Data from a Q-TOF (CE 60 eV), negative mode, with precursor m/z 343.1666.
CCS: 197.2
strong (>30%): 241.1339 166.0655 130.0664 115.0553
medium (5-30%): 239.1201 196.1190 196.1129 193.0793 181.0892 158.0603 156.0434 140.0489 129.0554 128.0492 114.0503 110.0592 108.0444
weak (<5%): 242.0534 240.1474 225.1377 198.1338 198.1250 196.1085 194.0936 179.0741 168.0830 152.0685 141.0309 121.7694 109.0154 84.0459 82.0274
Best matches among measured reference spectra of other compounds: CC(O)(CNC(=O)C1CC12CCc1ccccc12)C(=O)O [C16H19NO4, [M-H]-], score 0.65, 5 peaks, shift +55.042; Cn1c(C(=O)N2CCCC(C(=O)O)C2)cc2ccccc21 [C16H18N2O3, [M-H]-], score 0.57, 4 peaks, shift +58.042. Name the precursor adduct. [M-H]-. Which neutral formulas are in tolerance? C19H24N2O4 (+0.8 ppm), C17H29O5P (-4.0 ppm), C12H29FN4O2S2 (+6.6 ppm); 52 CHNOPSFCl formulas within 10 ppm. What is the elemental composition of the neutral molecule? C19H24N2O4. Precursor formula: C19H23N2O4-. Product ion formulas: 241.1339 C15H17N2O-, 166.0655 C12H8N-, 158.0603 C10H8NO-, 156.0434 C10H6NO-, 140.0489 C10H6N-, 130.0664 C9H8N-, 128.0492 C9H6N-, 115.0553 C9H7-. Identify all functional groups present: ester, amide, methoxy, benzene ring, piperidine. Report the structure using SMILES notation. COC(=O)C1(NC(=O)C2CCN(C(C)=O)CC2)CCc2ccccc21.
